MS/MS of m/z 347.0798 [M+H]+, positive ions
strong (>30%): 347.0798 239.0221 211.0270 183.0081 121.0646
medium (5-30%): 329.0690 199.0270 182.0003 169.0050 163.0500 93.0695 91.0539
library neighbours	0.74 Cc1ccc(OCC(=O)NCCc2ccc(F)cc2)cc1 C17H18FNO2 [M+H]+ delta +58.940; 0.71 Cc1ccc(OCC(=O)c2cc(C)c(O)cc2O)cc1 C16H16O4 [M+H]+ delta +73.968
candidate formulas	C11H18F3N2O3PS (-0.8 ppm), C17H15ClN2O4 (+1.4 ppm), C8H16F5N2O5P (+2.4 ppm); 52 CHNOPSFCl formulas within 5 ppm
formula	C17H15ClN2O4
diagnostic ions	91.0539 = benzyl/tropylium
groups	amide; benzene ring; aryl chloride
smiles	C1Oc2cc(Cl)c(C=NNC(=O)COc3ccc(C)cc3)cc2O1
instrument	Orbitrap ID-X
collision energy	merged NCE 20/30/60
